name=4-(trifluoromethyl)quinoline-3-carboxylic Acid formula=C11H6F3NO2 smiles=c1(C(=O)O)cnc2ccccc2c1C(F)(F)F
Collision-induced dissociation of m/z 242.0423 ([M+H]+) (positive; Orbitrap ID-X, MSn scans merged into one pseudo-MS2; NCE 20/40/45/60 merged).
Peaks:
198.052	100
242.042	95
166.046	64
178.046	47
148.056	44
158.040	43
194.041	37
129.057	23
214.047	22
128.049	20
151.035	16
75.023	13
131.029	13
139.035	12
154.029	11
119.029	8
176.031	7
119.049	6
